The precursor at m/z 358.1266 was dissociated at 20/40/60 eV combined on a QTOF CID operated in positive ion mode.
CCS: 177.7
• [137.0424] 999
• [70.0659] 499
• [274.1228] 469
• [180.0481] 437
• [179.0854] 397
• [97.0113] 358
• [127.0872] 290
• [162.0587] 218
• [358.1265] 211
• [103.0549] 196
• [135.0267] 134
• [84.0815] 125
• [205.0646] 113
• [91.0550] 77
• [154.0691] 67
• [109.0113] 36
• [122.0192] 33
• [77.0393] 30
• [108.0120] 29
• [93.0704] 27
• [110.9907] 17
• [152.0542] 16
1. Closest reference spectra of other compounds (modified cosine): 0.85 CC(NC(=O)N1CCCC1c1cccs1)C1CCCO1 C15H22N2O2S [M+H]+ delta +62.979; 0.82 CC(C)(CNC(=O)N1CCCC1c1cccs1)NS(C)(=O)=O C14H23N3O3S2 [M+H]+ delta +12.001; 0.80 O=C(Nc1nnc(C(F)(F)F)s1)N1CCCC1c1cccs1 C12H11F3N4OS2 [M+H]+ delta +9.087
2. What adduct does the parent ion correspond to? [M+H]+
3. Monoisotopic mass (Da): 357.1181
4. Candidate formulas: C9H21Cl2N9O2 (-0.6 ppm), C15H23N3O3S2 (+3.5 ppm), C11H17FN9O2P (-9.4 ppm); 76 CHNOPSFCl formulas within 10 ppm
5. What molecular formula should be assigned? C15H23N3O3S2
6. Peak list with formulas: 274.1228 C11H20N3O3S+, 137.0424 C8H9S+, 70.0659 C4H8N+
7. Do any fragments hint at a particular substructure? 70.0659 = pyrrolinium (proline/pyrrolidine immonium)
8. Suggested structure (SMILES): CS(=O)(=O)N1CCCC1CNC(=O)N1CCCC1c1cccs1
9. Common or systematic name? N-{[(2R)-1-methanesulfonylpyrrolidin-2-yl]methyl}-2-(thiophen-2-yl)pyrrolidine-1-carboxamide
